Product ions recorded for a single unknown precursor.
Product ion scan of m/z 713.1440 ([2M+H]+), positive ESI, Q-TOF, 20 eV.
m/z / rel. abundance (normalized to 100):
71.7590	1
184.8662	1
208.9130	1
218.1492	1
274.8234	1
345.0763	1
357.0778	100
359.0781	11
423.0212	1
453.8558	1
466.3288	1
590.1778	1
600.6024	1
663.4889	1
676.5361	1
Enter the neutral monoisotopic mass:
356.0694
What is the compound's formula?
C16H18Cl2N2O3
What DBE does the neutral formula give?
8
What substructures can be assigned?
carboxylic acid, lactam, tertiary amine, benzene ring, pyrrolidine, aryl chloride
SMILES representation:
CC1(C(=O)O)CCN(C2CCN(c3ccc(Cl)cc3Cl)C2=O)C1
